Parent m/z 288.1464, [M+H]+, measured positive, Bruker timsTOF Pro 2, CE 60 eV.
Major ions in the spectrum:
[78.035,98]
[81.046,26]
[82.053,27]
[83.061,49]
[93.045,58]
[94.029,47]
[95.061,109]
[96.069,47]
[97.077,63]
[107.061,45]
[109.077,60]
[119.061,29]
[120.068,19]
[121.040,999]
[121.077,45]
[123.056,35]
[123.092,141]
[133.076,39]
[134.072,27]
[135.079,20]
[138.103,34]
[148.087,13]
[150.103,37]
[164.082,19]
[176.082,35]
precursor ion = C14H18N5O2+
formula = C14H17N5O2
rdbe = 9
groups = urea, pyridine, imidazole
smiles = Cn1ccnc1C1OCCC1NC(=O)Nc1cccnc1
name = 3-[(2S,3S)-2-(1-methyl-1H-imidazol-2-yl)oxolan-3-yl]-1-(pyridin-3-yl)urea
